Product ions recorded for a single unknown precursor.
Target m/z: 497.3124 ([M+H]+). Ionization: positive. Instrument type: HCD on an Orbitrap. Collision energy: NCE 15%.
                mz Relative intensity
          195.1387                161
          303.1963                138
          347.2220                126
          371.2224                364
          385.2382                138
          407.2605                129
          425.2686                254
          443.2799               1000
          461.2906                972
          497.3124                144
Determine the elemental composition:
C27H44O8
Biosynthetic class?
Terpenoids; Steroids; Ecdysteroids
Proposed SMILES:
C1CC2(C)C(C(C)(O)C(O)CCC(C)(O)CO)CCC2(O)C2=CC(=O)C3CC(O)C(O)CC3(C)C12
Known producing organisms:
Vitex glabrata, Chenopodium quinoa, among others
